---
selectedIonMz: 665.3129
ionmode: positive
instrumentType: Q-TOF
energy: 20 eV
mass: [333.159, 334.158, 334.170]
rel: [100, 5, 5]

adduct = [2M+H]+
neutral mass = 332.1525
formula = C21H20N2O2
precursor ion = C42H41N4O4+
fragments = 333.159 C21H21N2O2+
